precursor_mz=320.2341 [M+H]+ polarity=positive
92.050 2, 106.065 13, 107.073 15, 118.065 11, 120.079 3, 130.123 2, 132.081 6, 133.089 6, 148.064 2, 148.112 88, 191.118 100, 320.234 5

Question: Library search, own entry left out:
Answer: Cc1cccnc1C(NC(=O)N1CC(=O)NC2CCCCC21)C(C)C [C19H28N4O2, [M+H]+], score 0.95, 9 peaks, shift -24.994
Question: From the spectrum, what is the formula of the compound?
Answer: C18H29N3O2
Question: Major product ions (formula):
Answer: 191.118 C11H15N2O+, 148.112 C10H14N+, 132.081 C9H10N+, 107.073 C7H9N+, 106.065 C7H8N+
Question: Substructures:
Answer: urea, pyridine, morpholine
Question: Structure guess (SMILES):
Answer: CCC1(C)CN(C(=O)NC(c2ncccc2C)C(C)C)CCO1
Question: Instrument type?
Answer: Bruker timsTOF Pro 2
Question: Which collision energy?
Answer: 20/40/60 eV combined
Question: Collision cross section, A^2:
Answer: 180.3
